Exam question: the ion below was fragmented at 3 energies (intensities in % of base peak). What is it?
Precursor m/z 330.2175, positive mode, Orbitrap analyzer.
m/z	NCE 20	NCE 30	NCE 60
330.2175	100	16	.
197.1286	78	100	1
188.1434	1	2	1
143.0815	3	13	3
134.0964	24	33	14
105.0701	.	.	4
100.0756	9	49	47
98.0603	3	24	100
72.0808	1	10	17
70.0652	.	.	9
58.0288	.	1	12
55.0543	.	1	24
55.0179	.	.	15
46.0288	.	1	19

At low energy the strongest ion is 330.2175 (C19H28N3O2+), but at high energy 98.0603 (C5H8NO+) outgrows it.
- What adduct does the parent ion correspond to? [M+H]+
- Molecular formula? C19H27N3O2
- Assigned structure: CCC(CNC(=O)C1CCCC(=O)N1)N1CCc2ccccc2C1
